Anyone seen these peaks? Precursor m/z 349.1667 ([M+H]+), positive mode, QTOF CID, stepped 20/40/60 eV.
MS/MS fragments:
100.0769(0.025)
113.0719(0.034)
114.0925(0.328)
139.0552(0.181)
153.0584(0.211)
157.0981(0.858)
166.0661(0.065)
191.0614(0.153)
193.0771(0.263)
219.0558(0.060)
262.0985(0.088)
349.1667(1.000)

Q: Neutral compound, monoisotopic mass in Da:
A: 348.1586
Q: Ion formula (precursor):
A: C20H21N4O2+
Q: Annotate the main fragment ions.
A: 193.0771 C13H9N2+; 191.0614 C13H7N2+; 114.0925 C6H12NO+
Q: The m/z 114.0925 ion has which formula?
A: C6H12NO+
Q: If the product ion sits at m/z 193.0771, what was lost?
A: C7H12N2O2
Q: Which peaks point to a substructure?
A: 100.0769 = methylene-morpholinium
Q: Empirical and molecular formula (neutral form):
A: C20H20N4O2
Q: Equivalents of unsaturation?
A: 13
Q: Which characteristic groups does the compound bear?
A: tertiary amine; aniline nitrogen; nitrile; benzene ring; morpholine
Q: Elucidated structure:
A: c1(C#N)nc(-c2cccc3ccccc23)oc1NCCN1CCOCC1
